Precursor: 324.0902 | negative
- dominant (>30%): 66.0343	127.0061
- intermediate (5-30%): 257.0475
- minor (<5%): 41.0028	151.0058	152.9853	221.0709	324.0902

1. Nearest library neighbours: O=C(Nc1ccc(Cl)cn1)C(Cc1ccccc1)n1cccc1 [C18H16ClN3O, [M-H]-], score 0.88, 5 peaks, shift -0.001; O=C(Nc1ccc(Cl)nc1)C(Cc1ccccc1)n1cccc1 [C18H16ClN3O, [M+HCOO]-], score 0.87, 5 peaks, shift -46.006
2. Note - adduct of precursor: [M-H]-
3. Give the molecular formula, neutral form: C18H16ClN3O
4. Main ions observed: 257.0475 C14H10ClN2O-, 66.0343 C4H4N-
5. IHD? 12
6. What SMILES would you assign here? O=C(CC(c1ccccc1)n1cccc1)Nc1ccc(Cl)nc1
7. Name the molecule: EiM08-39230
8. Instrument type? Orbitrap ID-X
9. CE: NCE 45%
